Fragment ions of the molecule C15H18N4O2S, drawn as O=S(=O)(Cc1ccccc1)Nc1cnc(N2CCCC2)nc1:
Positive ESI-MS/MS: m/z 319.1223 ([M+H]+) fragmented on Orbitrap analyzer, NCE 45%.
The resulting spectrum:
{"ions": {"255.161": 4, "211.065": 5, "164.106": 100, "137.095": 10, "136.074": 11, "109.063": 5, "91.054": 5}}
